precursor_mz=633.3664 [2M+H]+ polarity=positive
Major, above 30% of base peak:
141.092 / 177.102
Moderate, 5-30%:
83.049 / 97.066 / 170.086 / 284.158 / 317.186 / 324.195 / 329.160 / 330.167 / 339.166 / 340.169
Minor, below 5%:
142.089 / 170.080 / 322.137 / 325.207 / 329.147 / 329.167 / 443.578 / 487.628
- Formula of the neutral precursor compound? C18H24N2O3
- Determine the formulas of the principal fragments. 317.186 C18H25N2O3+, 177.102 C10H13N2O+, 141.092 C8H13O2+, 97.066 C6H9O+, 83.049 C5H7O+
- Unsaturation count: 8
- Identity: N-{3-[2-(oxan-4-yl)propanamido]phenyl}cyclopropanecarboxamide
- What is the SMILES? c1ccc(NC(=O)C(C)C2CCOCC2)cc1NC(=O)C1CC1
- Instrument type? Bruker timsTOF Pro 2
- CE: 40 eV
- Collision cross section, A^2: 243.8
